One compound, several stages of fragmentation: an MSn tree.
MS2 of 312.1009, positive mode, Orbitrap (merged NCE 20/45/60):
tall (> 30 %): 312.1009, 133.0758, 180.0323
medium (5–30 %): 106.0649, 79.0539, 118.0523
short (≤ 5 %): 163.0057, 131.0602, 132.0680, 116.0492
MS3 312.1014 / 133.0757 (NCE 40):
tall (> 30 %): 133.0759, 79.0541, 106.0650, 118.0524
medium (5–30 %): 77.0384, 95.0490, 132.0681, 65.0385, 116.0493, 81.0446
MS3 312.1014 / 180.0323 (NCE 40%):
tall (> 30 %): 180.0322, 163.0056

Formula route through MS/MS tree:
C16H15ClN5+, minus C8H6ClN3 gives C8H9N2+
C16H15ClN5+, minus C8H8N2 gives C8H7ClN3+
ADDUCT	[M+H]+
FORMULA	C16H14ClN5
SMILES	Clc1ccc2ncnc(N3C4CCC3c3cn[nH]c3C4)c2c1
